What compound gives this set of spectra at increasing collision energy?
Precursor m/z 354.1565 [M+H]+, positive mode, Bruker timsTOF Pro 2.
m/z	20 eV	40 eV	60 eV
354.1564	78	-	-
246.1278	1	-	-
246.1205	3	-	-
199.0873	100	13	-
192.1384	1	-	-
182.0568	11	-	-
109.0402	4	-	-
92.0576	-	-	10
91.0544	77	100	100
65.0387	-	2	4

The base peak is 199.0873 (C12H11N2O+) when the collision energy is low and 91.0544 (C7H7+) when it is high.
formula: C18H19N5O3
smiles: Cc1c(C(=O)N2CCC3(C2)NC(=O)NC3=O)cnn1Cc1ccccc1
